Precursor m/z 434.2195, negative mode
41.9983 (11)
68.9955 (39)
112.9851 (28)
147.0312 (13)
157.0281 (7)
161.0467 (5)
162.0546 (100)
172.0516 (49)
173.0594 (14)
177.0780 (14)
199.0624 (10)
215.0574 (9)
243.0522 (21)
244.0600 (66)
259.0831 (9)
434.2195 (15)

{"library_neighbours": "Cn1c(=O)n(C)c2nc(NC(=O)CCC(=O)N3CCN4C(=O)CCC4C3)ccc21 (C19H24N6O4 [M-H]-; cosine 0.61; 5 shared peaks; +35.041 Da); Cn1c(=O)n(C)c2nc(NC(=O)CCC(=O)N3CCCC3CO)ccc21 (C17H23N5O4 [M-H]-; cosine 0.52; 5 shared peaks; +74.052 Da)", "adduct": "[M-H]-", "neutral_mass": "435.2270", "candidate_formulas": "C16H30F5N5O3 (-0.2 ppm), C24H29N5O3 (-0.6 ppm), C18H30N9O2P (+1.8 ppm), C15H35ClFN5O6 (+1.8 ppm), C22H34N3O4P (-4.4 ppm); 45 CHNOPSFCl formulas within 5 ppm", "formula": "C24H29N5O3", "precursor_ion": "C24H28N5O3-", "fragments": "259.0831 C12H11N4O3-, 244.0600 C11H8N4O3-, 243.0522 C11H7N4O3-, 215.0574 C10H7N4O2-, 199.0624 C10H7N4O-, 177.0780 C8H9N4O-, 162.0546 C7H6N4O-, 41.9983 CNO-", "groups": "amide; benzene ring; pyridine; piperidine; imidazole", "name": "N-{1,3-dimethyl-2-oxo-1H,2H,3H-imidazo[4,5-b]pyridin-5-yl}-4-(4-methyl-4-phenylpiperidin-1-yl)-4-oxobutanamide", "smiles": "Cn1c(=O)n(C)c2nc(NC(=O)CCC(=O)N3CCC(C)(c4ccccc4)CC3)ccc21", "instrument": "Orbitrap ID-X, MSn scans merged into one pseudo-MS2", "collision_energy": "NCE 20/40/45/60 merged"}
